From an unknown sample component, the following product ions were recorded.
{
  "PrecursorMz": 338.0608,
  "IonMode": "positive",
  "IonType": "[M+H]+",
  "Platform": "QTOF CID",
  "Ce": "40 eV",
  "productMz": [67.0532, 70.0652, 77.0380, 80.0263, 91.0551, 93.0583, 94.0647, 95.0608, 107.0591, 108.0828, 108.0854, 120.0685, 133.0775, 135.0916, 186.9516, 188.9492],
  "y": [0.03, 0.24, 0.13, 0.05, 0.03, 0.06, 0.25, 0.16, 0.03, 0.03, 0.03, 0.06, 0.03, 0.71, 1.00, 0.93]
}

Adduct [M+H]+ -> M = 338.0608 - 1.0073 = 337.0535 Da
The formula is C13H16BrN5O (-0.9 ppm, RDBE 8).
Peak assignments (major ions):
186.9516 C5H4BrN2O+, loss of C8H13N3
135.0916 C8H11N2+, loss of C5H6BrN3O
120.0685 C7H8N2+, loss of C6H9BrN3O
95.0608 C5H7N2+, loss of C8H10BrN3O
94.0647 C6H8N+, loss of C7H9BrN4O
93.0583 C6H7N+, loss of C7H10BrN4O
70.0652 C4H8N+, loss of C9H9BrN4O; pyrrolinium (proline/pyrrolidine immonium)
Which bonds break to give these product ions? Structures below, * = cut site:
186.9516 *C(=O)c1[nH]nc(C)c1Br
135.0916 *CCCC(*)c1cnn(C)c1
120.0685 *CCC(*)c1cnn(C)c1
95.0608 *C(*)c1cnn(C)c1
What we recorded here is 4-bromo-3-methyl-5-[2-(1-methyl-1H-pyrazol-4-yl)pyrrolidine-1-carbonyl]-1H-pyrazole, with formula C13H16BrN5O and SMILES Cc1n[nH]c(C(=O)N2CCCC2c2cnn(C)c2)c1Br.
